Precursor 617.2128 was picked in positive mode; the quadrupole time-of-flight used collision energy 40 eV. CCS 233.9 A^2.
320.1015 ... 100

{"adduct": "[2M+Na]+", "formula": "C16H15N3O3", "precursor_ion": "C32H30N6NaO6+", "fragments": "320.1015 C16H15N3NaO3+"}
